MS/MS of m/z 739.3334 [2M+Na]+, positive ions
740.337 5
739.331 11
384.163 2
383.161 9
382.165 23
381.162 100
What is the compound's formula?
C20H26N2O2S
Instrument:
Bruker timsTOF Pro 2
CE:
20 eV
Collision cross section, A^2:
278.8
